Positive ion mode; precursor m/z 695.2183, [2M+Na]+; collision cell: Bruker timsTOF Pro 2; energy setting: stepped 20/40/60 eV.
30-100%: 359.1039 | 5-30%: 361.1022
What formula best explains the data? C16H20N2O4S.
